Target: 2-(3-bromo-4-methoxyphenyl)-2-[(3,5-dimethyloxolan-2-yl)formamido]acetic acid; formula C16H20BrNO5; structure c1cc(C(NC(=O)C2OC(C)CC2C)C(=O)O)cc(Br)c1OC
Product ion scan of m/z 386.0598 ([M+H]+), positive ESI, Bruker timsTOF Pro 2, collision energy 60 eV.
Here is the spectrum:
Small (≤ 5 %): [213.9875]
Medium (5–30 %): [78.0477	99.0810	136.0532	171.9529]
Large (> 30 %): [108.0574	149.0238	164.0473]
Collision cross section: 182.3
